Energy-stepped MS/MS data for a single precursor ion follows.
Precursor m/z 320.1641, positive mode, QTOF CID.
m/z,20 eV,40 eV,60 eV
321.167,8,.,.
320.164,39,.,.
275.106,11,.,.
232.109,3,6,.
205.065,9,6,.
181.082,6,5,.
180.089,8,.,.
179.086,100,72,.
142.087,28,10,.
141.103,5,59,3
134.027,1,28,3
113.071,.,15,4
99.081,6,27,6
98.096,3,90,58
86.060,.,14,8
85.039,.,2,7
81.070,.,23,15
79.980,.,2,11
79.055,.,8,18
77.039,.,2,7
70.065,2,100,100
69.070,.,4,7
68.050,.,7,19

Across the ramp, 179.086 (C6H15N2O2S+) is the base peak at the low end and 70.065 (C4H8N+) at the high end.
- By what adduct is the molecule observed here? [M+H]+
- Give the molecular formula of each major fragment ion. 275.106 C11H19N2O4S+; 179.086 C6H15N2O2S+; 142.087 C7H12NO2+; 141.103 C7H13N2O+; 134.027 C4H8NO2S+; 113.071 C5H9N2O+; 99.081 C6H11O+; 98.096 C6H12N+
- Empirical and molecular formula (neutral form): C13H25N3O4S
- Tentative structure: C(CC1CCOC1)NC(=O)N1CCC(S(=O)(=O)NCC)C1
